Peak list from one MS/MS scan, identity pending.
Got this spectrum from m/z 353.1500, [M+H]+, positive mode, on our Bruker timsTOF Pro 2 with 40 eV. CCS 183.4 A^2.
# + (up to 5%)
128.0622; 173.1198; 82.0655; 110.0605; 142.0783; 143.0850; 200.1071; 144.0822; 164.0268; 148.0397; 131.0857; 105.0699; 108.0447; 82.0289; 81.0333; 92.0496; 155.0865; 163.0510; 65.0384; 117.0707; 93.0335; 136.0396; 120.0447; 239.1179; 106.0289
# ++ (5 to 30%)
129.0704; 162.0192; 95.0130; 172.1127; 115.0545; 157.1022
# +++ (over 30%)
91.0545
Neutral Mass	352.1423
Fragments	172.1127 C12H14N+, 162.0192 C8H4NO3+, 129.0704 C10H9+, 115.0545 C9H7+, 91.0545 C7H7+
Formula	C20H20N2O4
Smiles	O=C(c1cc(-c2ccco2)on1)N1CCCC(CO)(c2ccccc2)C1
Name	{1-[5-(furan-2-yl)-1,2-oxazole-3-carbonyl]-3-phenylpiperidin-3-yl}methanol
